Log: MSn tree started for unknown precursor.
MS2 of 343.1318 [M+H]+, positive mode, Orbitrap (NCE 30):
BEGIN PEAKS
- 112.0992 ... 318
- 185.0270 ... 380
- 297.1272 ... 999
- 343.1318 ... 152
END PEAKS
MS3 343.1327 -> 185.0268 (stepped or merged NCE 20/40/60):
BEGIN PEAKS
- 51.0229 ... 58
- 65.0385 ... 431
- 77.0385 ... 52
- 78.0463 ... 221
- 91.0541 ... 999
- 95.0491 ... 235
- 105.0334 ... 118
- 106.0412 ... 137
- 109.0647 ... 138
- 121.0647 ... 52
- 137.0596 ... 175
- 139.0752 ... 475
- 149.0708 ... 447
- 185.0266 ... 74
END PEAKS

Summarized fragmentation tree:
C15H23N2O5S+ -(C7H14N2O2)-> C8H9O3S+
Best-fit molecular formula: C15H22N2O5S
Canonical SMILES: COc1ccc(S(=O)(=O)N2CCCN(CC(=O)O)CC2)cc1C
